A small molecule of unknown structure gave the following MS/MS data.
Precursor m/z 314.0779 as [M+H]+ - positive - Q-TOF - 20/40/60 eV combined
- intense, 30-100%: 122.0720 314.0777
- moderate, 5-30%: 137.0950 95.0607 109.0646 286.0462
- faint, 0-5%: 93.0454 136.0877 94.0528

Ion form [M+H]+; neutral M computed as 314.0779 - 1.0073 = 313.0706.
Mass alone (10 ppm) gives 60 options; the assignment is C13H13F2N3O2S, error +3.1 ppm, RDBE 8.
Formulas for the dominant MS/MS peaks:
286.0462 C11H10F2N3O2S+, loss of ethylene (C2H4)
95.0607 C5H7N2+, loss of C8H7F2NO2S
Answer: C13H13F2N3O2S, CCN(c1ccc(C)nn1)S(=O)(=O)c1ccc(F)c(F)c1
